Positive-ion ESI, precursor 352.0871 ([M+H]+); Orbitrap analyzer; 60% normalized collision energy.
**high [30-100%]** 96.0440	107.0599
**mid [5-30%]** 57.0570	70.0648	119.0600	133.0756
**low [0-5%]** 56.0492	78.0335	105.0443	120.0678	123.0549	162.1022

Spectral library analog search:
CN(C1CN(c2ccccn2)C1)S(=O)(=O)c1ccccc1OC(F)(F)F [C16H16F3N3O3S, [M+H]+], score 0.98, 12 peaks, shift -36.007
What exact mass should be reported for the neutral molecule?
351.0808
Candidate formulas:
C15H20Cl2FNO3 (-1.7 ppm), C16H18ClN3O2S (-2.9 ppm), C13H13N5O7 (-4.8 ppm); 52 CHNOPSFCl formulas within 5 ppm
Assigned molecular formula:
C16H18ClN3O2S
Unsaturation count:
9
Groups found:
sulfonamide; benzene ring; pyridine; aryl chloride
Putative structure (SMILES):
c1(S(=O)(=O)N(C)C2CN(c3ccccn3)C2)cccc(Cl)c1C
